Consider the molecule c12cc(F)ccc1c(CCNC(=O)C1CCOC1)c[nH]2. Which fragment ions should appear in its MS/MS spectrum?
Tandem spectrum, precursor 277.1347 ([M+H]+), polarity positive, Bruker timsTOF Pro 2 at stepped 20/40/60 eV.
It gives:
109.0456 / 3 [C7H6F+]; 115.0551 / 15; 133.0457 / 4 [C9H6F+]; 135.0612 / 7;
142.0658 / 5; 161.0643 / 10 [C10H8FN+]; 162.0720 / 100 [C10H9FN+]; 277.1345 / 5 [C15H18FN2O2+]
Collision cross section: 161.3
